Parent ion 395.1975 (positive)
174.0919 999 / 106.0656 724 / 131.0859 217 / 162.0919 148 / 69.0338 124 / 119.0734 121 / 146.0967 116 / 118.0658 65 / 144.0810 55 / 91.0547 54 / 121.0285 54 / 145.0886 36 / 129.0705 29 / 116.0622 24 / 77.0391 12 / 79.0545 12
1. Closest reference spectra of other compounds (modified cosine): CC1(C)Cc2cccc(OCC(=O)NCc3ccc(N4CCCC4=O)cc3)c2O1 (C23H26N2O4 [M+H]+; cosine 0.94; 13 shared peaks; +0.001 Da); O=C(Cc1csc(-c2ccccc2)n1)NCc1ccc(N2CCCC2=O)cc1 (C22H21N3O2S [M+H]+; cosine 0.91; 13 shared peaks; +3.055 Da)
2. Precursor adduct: [M+H]+
3. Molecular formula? C23H26N2O4
4. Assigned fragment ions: 174.0919 C11H12NO+; 162.0919 C10H12NO+; 146.0967 C10H12N+; 131.0859 C10H11+; 119.0734 C8H9N+; 118.0658 C8H8N+; 106.0656 C7H8N+; 69.0338 C4H5O+
5. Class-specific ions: 91.0547 = benzyl/tropylium
6. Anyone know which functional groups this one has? amide; lactam; benzene ring
7. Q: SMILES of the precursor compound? C1CCN(c2ccc(CNC(=O)c3ccc(OCC4CCCO4)cc3)cc2)C1=O
8. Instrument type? Bruker timsTOF Pro 2
9. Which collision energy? 60 eV
10. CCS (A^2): 211.4
